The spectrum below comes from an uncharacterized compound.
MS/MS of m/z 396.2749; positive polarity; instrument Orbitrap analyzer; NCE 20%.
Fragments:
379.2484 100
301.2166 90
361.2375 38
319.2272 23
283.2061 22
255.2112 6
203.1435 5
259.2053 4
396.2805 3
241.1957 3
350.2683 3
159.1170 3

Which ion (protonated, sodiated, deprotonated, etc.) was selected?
[M+NH4]+
Looking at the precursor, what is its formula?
C22H38NO5+
For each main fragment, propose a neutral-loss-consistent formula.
379.2484 C22H35O5+; 361.2375 C22H33O4+; 301.2166 C20H29O2+
Propose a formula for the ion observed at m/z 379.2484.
C22H35O5+
What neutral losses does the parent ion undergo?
H3N (ammonia from the adduct) to 379.2484
Which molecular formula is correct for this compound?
C22H34O5
How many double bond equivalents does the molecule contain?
6
Name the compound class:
Lipids and lipid-like molecules > Prenol lipids > Diterpenoids
Please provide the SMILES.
CC(=O)OCC1=CC(=O)CC2C1(C)CCC(C)C2(C)CCC(C)CC(=O)O
